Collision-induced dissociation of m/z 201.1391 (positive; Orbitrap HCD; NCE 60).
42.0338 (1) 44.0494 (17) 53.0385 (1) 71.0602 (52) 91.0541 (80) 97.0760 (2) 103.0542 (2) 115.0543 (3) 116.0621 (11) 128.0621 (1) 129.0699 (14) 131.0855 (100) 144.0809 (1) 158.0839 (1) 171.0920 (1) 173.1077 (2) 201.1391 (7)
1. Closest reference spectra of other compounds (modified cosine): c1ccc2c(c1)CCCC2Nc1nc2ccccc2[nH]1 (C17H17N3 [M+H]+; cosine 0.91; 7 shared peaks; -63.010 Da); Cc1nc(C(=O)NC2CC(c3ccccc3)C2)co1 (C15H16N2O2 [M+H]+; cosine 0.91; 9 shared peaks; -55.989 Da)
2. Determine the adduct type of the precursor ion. [M+H]+
3. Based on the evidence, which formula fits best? C13H16N2
4. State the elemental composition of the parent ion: C13H17N2+
5. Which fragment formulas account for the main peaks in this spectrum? 131.0855 C10H11+; 129.0699 C10H9+; 116.0621 C9H8+; 115.0543 C9H7+; 91.0541 C7H7+; 71.0602 C3H7N2+; 44.0494 C2H6N+
6. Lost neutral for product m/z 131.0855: C3H6N2
7. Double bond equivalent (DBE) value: 7
8. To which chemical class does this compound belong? Benzenoids > Tetralins
9. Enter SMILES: c1ccc2c(c1)CCCC2C1=NCCN1
10. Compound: Lopac-T-4264
